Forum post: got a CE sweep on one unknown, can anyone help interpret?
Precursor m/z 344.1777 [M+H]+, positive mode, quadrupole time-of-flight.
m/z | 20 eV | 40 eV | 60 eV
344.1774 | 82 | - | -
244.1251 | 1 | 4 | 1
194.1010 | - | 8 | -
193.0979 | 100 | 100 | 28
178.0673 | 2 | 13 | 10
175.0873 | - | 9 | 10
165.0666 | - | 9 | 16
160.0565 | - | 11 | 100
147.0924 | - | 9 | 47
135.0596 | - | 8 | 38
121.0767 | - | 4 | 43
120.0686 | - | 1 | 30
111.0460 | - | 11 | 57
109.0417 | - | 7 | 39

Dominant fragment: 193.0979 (C10H13N2O2+) at low energy, 160.0565 (C10H7FN+) at high energy.
Fragments: 193.0979 C10H13N2O2+; 178.0673 C10H9FNO+; 165.0666 C8H9N2O2+; 160.0565 C10H7FN+; 135.0596 C9H8F+; 120.0686 C7H8N2+; 111.0460 C6H7O2+
Formula: C19H22FN3O2
Smiles: N1(C(=O)C2CCCOC2c2nccn2C)CCc2cc(F)ccc2C1
